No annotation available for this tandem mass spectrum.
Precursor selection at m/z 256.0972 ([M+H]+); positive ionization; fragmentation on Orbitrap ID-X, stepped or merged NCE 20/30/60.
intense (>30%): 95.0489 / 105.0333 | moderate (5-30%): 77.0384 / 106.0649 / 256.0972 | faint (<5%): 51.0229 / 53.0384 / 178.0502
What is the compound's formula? C15H13NO3. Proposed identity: Ketorolac. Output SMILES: c1ccccc1C(=O)c1ccc2n1CCC2C(=O)O.
